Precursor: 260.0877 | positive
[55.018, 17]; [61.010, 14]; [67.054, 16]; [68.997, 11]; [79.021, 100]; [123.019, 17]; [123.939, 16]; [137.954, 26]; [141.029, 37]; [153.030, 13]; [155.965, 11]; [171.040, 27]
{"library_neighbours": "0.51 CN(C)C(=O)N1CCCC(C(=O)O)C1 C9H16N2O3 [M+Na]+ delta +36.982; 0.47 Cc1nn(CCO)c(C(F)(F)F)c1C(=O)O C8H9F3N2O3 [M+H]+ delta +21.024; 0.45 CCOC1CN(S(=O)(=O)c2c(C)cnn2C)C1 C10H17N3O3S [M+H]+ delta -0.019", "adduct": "[M+H]+", "candidate_formulas": "C9H13N3O6 (0.0 ppm), C18H10FN (+2.7 ppm), C11H18NO2PS (+3.2 ppm); 13 CHNOPSFCl formulas within 5 ppm", "formula": "C9H13N3O6", "instrument": "Orbitrap ID-X", "collision_energy": "60% (normalized)"}
